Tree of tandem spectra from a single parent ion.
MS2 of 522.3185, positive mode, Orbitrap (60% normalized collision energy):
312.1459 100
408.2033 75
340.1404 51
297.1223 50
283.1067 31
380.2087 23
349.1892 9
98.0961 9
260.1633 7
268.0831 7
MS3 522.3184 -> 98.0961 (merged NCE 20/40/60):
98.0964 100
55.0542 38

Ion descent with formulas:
C28H40N7O3+ -(C22H28N6O3)-> C6H12N+
Q: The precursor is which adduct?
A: [M+H]+
Q: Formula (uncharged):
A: C28H39N7O3
Q: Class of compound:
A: Organoheterocyclic compounds / Pteridines and derivatives
Q: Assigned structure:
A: CCC1C(=O)N(C)c2cnc(Nc3ccc(C(=O)NC4CCN(C)CC4)cc3OC)nc2N1C1CCCC1
